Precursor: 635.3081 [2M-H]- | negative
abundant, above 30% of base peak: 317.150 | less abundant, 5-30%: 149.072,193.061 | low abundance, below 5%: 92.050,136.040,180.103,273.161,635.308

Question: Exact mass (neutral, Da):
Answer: 318.1580
Question: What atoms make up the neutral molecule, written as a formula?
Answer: C17H22N2O4
Question: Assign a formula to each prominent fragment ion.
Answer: 317.150 C17H21N2O4-; 193.061 C9H9N2O3-; 149.072 C8H9N2O-
Question: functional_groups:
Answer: carboxylic acid, amide, benzene ring
Question: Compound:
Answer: 3-[2-(3-cyclopentylpropanamido)acetamido]benzoic acid
Question: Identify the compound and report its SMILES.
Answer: O=C(CCC1CCCC1)NCC(=O)Nc1cccc(C(=O)O)c1
Question: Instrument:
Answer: Bruker timsTOF Pro 2
Question: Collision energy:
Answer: 20/40/60 eV combined
Question: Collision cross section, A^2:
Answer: 245.7
